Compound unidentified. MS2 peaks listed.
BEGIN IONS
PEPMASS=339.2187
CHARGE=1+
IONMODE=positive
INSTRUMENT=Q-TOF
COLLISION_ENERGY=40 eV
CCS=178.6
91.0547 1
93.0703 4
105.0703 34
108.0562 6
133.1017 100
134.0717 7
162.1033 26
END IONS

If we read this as [M+H]+, the neutral should be 339.2187 - 1.0073 = 338.2114 Da.
Taking C20H26N4O from the 24 candidates at 10 ppm (+2.3 ppm error, RDBE 10).
Main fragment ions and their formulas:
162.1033 C9H12N3+, loss of C11H15NO
134.0717 C7H8N3+, loss of C13H19NO
133.1017 C10H13+, loss of C10H14N4O
108.0562 C5H6N3+, loss of C15H21NO
93.0703 C7H9+, loss of C13H18N4O
Which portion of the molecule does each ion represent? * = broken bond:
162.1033 *C1CCCN(c2ncccn2)C1
133.1017 *C(C)(C)c1ccc(C)cc1
93.0703 *c1ccc(C)cc1
Record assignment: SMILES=Cc1ccc(C(C)(C)C(=O)NC2CCCN(c3ncccn3)C2)cc1; formula=C20H26N4O
